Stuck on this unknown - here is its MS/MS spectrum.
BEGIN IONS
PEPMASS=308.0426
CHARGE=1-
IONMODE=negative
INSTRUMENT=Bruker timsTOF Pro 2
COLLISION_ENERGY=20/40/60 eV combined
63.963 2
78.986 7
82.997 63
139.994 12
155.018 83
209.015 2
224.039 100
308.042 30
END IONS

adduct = [M-H]-
formula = C14H15NO3S2
smiles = CC(NC(=O)c1cccs1)c1ccc(S(C)(=O)=O)cc1
